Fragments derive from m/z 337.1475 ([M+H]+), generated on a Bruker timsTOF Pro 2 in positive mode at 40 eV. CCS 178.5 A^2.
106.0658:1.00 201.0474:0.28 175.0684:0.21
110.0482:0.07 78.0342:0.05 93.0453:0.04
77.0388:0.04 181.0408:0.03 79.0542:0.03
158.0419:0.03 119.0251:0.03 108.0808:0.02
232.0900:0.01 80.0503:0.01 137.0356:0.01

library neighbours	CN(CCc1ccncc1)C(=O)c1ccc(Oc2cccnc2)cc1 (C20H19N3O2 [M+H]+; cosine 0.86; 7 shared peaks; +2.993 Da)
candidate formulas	C16H18F2N4O2 (+1.3 ppm), C12H24ClF3N2O3 (-7.5 ppm), C22H16N4 (+8.1 ppm), C11H16F4N8 (-9.5 ppm); 57 CHNOPSFCl formulas within 10 ppm
formula	C16H18F2N4O2
smiles	CC(c1cccnc1)N(C)C(=O)Nc1cccc(OCC(F)F)n1
name	3-[6-(2,2-difluoroethoxy)pyridin-2-yl]-1-methyl-1-[1-(pyridin-3-yl)ethyl]urea
